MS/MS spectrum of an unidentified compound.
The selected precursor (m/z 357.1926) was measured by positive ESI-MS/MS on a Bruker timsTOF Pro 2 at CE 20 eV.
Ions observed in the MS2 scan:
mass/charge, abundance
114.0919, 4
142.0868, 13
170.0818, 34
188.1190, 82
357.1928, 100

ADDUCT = [M+H]+
FORMULA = C19H24N4O3
SMILES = c1(-c2cc(NC(=O)CN3CCCCC(O)C3=O)n(C)n2)ccccc1C
